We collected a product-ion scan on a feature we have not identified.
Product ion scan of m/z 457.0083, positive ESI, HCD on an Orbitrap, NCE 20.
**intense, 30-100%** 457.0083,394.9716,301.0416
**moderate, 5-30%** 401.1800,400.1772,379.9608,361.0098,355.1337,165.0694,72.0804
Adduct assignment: [M+H]+. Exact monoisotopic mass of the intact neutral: 456.0000. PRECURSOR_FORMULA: C17H16BrClFN4O3+. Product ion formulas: 394.9716 C15H10BrClFN4O+; 379.9608 C15H9BrClFN3O+; 361.0098 C15H11BrFN4O+. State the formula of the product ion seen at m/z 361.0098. C15H11BrFN4O+. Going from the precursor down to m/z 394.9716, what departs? C2H6O2. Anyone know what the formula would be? C17H15BrClFN4O3. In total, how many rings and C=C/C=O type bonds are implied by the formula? 11. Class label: Organoheterocyclic compounds / Benzimidazoles. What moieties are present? amide, alcohol, aniline nitrogen, benzene ring, imidazole, aryl fluoride, aryl chloride. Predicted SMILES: Cn1cnc2c(F)c(Nc3ccc(Br)cc3Cl)c(C(=O)NOCCO)cc21. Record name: Selumetinib.
